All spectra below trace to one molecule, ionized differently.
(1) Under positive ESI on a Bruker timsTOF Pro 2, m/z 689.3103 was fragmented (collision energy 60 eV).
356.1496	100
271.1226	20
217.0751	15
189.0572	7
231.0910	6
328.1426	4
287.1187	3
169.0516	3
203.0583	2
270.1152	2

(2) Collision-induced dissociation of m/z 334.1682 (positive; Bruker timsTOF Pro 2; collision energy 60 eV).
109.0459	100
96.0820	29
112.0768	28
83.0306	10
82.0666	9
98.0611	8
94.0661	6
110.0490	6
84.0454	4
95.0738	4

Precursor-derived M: 333.1605 from 689.3103 as [2M+Na]+, 333.1609 from 334.1682 as [M+H]+.
formula: C16H20FN5O2
fragments: from the [2M+Na]+ precursor, 356.1496 C16H20FN5NaO2+, 217.0751 C10H11FN2NaO+
smiles: O=C(CN1CCC(O)(Cn2ccnn2)C1)NCc1ccccc1F
